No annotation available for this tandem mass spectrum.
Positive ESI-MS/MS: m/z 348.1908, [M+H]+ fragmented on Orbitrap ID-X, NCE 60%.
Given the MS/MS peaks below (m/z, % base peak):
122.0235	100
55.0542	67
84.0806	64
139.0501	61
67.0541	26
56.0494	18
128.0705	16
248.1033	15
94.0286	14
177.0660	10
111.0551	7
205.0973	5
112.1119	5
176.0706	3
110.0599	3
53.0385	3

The [M+H]+ assignment implies a neutral mass of 348.1908 - 1.0073 = 347.1835 Da.
The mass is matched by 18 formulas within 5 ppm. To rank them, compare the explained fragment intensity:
C18H25N3O4 -2.8 ppm, 100%
C12H26N7O3P +0.1 ppm, 96%
C11H25N9O2S -4.8 ppm, 96%
C14H21N9O2 +4.9 ppm, 96%
The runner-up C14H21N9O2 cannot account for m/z 248.1033, which C18H25N3O4 explains as C12H14N3O3+.
Result: C18H25N3O4 explains the most MS/MS signal at -2.8 ppm, RDBE 8.
Peak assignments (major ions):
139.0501 C6H7N2O2+, loss of C12H19NO2
128.0705 C6H10NO2+, loss of C12H16N2O2
122.0235 C6H4NO2+, loss of C12H22N2O2
84.0806 C5H10N+, loss of C13H16N2O4; tetrahydropyridinium (piperidine type)
67.0541 C5H7+, loss of C13H19N3O4
56.0494 C3H6N+, loss of C15H20N2O4
55.0542 C4H7+, loss of C14H19N3O4
So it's CCOC(=O)N1CCC(NC(=O)c2ccnc(OCC3CC3)c2)CC1, which fits C18H25N3O4.
